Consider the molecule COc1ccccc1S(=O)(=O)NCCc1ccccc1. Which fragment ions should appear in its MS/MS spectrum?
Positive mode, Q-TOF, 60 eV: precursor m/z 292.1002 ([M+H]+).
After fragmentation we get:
|| No. || Mass || rel. int. || assignment ||
|| 1 || 105.071 || 71 || C8H9+ ||
|| 2 || 103.055 || 42 || C8H7+ ||
|| 3 || 92.026 || 4 || C6H4O+ ||
|| 4 || 79.055 || 34 || C6H7+ ||
|| 5 || 77.040 || 100 || C6H5+ ||
Collision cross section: 159.1
